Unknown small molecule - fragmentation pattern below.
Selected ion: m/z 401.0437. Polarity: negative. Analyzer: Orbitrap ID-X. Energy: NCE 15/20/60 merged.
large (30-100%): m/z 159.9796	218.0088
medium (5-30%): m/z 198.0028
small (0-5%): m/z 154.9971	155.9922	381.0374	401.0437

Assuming [M-H]-, subtracting the adduct gives 401.0437 + 1.0073 = 402.0510 Da for the neutral.
Within 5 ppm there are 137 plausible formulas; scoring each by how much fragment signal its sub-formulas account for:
C17H9F3N6OS -0.2 ppm, 100%
C13H14F4N2O6S +0.3 ppm, 100%
C11H8F6N6O4 -0.4 ppm, 100%
C19H15FN2O3S2 +0.4 ppm, 100%
C16H16F2N2O4S2 -2.4 ppm, 100%
Candidates C16H16F2N2O4S2 and C11H8F6N6O4 explain the spectrum equally; C16H16F2N2O4S2 is correct (-2.4 ppm, RDBE 9).
My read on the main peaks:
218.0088 C8H6F2NO2S-, loss of C8H9NO2S
198.0028 C8H5FNO2S-, loss of C8H10FNO2S
159.9796 C6H2F2OS-, loss of C10H13N2O3S
154.9971 C7H4FOS-, loss of C9H11FN2O3S
Observed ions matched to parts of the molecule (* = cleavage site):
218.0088 *Sc1cc(F)c(OCC(N)=O)c(F)c1
159.9796 *Oc1c(F)cc(S*)cc1F
Output: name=PEPA; formula=C16H16F2N2O4S2; smiles=NC(=O)COc1c(F)cc(SCCNS(=O)(=O)c2ccccc2)cc1F
What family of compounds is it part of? Benzenesulfonamides
